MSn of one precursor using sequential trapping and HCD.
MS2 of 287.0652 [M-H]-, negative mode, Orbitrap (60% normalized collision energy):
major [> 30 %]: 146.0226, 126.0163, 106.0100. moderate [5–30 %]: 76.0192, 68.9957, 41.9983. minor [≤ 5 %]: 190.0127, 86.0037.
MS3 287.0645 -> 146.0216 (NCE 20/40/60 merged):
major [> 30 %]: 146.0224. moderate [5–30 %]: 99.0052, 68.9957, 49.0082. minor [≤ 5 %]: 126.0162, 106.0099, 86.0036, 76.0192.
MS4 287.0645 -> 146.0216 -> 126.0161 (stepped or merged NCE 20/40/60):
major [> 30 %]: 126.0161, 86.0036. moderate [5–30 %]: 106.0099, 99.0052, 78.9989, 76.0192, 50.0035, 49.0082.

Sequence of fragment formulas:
C12H10F3N2O3- -(C6H7NO3)-> C6H3F3N- -(FH)-> C6H2F2N-
Molecular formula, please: C12H11F3N2O3. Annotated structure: O=C(O)C1CCN(C(=O)c2ccc(C(F)(F)F)cn2)C1.
